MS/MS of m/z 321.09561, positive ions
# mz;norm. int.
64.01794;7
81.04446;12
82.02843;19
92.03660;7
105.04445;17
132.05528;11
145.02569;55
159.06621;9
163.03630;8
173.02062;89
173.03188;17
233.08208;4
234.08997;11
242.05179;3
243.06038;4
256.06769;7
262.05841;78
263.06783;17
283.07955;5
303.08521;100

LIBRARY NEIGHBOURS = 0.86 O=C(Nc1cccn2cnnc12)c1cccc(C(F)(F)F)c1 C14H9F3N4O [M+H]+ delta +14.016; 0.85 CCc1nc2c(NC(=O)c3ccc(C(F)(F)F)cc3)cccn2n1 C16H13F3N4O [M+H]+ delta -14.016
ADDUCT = [M+H]+
NEUTRAL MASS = 320.0885
FORMULA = C15H11F3N4O
FRAGMENTS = 303.08521 C15H10F3N4+; 173.02062 C8H4F3O+; 145.02569 C7H4F3+
SMILES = Cc1nc2c(NC(=O)c3cccc(C(F)(F)F)c3)cccn2n1
NAME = N-{2-METHYL-[1,2,4]TRIAZOLO[1,5-A]PYRIDIN-8-YL}-3-(TRIFLUOROMETHYL)BENZAMIDE
INSTRUMENT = Orbitrap ID-X
COLLISION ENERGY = NCE 60
